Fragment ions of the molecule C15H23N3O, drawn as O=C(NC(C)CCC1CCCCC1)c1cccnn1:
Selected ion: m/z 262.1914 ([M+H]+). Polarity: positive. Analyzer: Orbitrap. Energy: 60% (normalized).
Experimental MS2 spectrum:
41.0385 ... 0.10; 44.0129 ... 0.04; 52.0180 ... 0.13; 54.0336 ... 0.12; 55.0540 ... 1.00; 57.0697 ... 0.06; 69.0444 ... 0.03; 69.0696 ... 0.16; 79.0288 ... 0.12; 81.0444 ... 0.33; 83.0852 ... 0.19; 97.0394 ... 0.07; 106.0396 ... 0.07; 124.0502 ... 0.24; 136.0622 ... 0.03
